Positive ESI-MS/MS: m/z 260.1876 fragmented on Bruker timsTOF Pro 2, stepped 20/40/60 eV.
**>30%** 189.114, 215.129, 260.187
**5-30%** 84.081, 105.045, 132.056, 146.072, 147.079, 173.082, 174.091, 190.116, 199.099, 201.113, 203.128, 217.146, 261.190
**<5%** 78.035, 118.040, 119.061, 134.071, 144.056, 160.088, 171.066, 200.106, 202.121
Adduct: [M+H]+
Formula: C14H21N5
Groups: tertiary amine; nitrile
Smiles: CCc1nnc(N2CC(N(C)C)C2)c(C#N)c1CC
